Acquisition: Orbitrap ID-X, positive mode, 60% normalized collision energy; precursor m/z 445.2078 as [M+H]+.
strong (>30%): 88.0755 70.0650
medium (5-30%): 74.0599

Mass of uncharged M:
444.2009
Neutral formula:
C22H28N4O6
Label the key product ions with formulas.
88.0755 C4H10NO+, 74.0599 C3H8NO+, 70.0650 C4H8N+
What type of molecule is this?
Benzenoids > Anthracenes > Anthraquinones
Structure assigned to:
mitoxantrone
SMILES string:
c12c(O)ccc(O)c1C(=O)c1c(NCCNCCO)ccc(NCCNCCO)c1C2=O
